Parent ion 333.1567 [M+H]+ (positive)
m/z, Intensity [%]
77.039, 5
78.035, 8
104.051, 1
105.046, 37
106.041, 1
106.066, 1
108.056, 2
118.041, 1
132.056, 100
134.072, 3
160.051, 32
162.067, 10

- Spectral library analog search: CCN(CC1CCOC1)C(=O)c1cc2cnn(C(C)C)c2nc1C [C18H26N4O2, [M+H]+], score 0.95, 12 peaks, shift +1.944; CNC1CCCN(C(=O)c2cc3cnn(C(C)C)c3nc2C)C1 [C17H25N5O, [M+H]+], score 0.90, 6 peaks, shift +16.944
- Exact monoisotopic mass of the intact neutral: 332.1485
- Predicted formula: C16H20N4O4
- Assign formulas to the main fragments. 162.067 C8H8N3O+; 160.051 C8H6N3O+; 132.056 C7H6N3+
- Anyone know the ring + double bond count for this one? 9
- Tentative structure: Cc1nc2c(cnn2C(C)C)cc1C(=O)N1CCOC(C(=O)O)C1
- Instrument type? Bruker timsTOF Pro 2
- Energy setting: 60 eV
- CCS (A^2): 179.0
